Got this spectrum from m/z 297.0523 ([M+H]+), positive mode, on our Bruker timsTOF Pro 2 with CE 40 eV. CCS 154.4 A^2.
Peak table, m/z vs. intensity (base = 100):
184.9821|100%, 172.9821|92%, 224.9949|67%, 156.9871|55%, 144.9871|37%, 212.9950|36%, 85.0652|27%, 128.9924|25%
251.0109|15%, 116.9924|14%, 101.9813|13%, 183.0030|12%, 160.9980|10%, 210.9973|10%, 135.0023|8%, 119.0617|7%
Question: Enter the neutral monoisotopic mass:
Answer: 296.0442
Question: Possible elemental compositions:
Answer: C5H15ClF2N6S2 (-2.0 ppm), C10H11F3N2O3S (+2.6 ppm), C14H9N4O2P (-4.4 ppm); 65 CHNOPSFCl formulas within 10 ppm
Question: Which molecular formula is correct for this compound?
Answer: C10H11F3N2O3S
Question: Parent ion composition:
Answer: C10H12F3N2O3S+
Question: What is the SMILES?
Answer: O=C(O)c1sc(NCC2CCCO2)nc1C(F)(F)F
Question: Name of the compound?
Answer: 2-{[(oxolan-2-yl)methyl]amino}-4-(trifluoromethyl)-1,3-thiazole-5-carboxylic acid
